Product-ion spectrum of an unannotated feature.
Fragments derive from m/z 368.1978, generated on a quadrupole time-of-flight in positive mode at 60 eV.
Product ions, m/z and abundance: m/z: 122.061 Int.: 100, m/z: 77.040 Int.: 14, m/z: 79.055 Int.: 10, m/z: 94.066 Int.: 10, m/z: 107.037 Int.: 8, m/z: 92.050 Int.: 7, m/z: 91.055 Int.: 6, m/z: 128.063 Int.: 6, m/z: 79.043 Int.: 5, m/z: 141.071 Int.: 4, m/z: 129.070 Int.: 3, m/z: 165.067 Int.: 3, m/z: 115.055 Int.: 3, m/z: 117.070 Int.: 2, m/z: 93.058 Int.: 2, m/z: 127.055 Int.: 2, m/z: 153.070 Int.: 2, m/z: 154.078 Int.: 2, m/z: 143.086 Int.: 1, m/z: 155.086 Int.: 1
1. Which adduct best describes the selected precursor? [M+H]+
2. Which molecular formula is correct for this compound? C21H25N3O3
3. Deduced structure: COc1cccc(CNC(=O)N2CC3(CCOCC3)C2c2ccccc2)n1
